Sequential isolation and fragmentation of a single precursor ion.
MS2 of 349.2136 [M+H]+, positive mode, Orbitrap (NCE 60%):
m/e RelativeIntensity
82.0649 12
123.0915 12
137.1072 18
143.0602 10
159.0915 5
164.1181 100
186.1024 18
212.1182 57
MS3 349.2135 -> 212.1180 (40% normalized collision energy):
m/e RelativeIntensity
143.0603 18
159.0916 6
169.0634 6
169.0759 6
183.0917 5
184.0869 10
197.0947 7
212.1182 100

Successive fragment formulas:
C20H25N6+ -(C7H11N3)-> C13H14N3+
Formula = C20H24N6
Smiles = Cc1nc(C)c(C)c(N2CCN(c3nc4ccccc4nc3C)CC2)n1
